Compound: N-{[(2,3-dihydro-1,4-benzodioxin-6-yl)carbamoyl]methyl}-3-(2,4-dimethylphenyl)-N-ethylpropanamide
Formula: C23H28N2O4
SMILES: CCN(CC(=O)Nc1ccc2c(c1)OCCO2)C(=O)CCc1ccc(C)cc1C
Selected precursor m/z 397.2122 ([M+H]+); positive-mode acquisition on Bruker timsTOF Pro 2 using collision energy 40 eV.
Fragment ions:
+++ [above 30% of base peak] at m/z 119.0862 [C9H11+].
++ [5-30%] at m/z 133.1020 [C10H13+],246.1490 [C15H20NO2+].
+ [below 5%] at m/z 91.0549 [C7H7+],161.0973 [C11H13O+],237.1239 [C12H17N2O3+].
CCS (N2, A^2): 284.2
